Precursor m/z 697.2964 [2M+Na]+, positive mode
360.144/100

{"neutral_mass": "337.1539", "formula": "C18H19N5O2", "fragments": "360.144 C18H19N5NaO2+", "instrument": "Bruker timsTOF Pro 2", "collision_energy": "20 eV", "ccs": "251.0"}
